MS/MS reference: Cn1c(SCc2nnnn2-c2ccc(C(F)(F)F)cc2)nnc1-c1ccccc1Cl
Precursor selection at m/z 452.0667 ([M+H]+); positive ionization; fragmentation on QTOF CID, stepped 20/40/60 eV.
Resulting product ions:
mz | I % | assignment
138.0112 | 16 | 
145.0267 | 35 | C7H4F3+
165.0222 | 15 | 
172.0376 | 12 | 
199.0488 | 100 | 
226.0208 | 42 | 
238.0208 | 16 | 
